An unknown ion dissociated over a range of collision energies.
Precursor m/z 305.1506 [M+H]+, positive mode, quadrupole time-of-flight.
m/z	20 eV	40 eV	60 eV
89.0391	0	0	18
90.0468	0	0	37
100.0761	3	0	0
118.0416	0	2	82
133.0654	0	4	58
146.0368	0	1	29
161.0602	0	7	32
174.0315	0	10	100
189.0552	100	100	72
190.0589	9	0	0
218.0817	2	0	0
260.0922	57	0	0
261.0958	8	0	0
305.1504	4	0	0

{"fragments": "260.0922 C14H14NO4+, 189.0552 C11H9O3+, 161.0602 C10H9O2+, 146.0368 C9H6O2+, 133.0654 C9H9O+, 118.0416 C8H6O+", "formula": "C16H20N2O4", "smiles": "COc1ccc2oc(C)c(C(=O)NCCC(=O)N(C)C)c2c1"}
